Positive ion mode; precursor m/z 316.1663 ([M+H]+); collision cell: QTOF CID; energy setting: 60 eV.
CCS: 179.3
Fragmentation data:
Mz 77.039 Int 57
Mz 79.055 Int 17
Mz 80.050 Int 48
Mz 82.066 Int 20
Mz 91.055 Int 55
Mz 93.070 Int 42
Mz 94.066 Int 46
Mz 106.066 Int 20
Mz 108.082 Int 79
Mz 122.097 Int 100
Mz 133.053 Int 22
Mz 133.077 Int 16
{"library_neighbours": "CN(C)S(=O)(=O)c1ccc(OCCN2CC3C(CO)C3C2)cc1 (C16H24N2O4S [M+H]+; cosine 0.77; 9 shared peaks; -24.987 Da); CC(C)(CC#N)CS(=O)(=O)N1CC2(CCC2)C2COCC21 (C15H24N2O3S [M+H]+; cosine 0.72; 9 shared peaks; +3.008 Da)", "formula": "C17H21N3O3", "precursor_ion": "C17H22N3O3+", "fragments": "122.097 C8H12N+; 108.082 C7H10N+; 77.039 C6H5+", "diagnostic_ions": "77.039 = phenyl", "groups": "amide; lactam; alcohol; tertiary amine; benzene ring; pyrrolidine", "smiles": "O=C1CN(C(=O)CN2CCC(O)(C3CC3)C2)c2ccccc2N1"}
